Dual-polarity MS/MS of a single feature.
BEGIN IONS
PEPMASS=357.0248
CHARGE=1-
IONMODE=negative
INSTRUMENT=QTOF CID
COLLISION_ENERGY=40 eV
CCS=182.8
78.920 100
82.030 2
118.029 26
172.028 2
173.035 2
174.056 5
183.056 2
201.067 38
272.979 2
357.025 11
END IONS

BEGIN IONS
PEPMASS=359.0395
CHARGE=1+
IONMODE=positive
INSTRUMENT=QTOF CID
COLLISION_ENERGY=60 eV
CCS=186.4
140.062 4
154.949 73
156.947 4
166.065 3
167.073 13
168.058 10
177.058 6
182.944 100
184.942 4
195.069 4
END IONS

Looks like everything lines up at 358.0321 from 357.0248 as [M-H]-, 358.0322 from 359.0395 as [M+H]+ neutral.
formula: C17H15BrN2O2
fragments: from the [M-H]- precursor, 201.067 C11H9N2O2-; 174.056 C10H8NO2-; 118.029 C7H4NO-; 78.920 Br-
smiles: O=C(Nc1cccc(C(=O)NC2CC2)c1)c1cccc(Br)c1
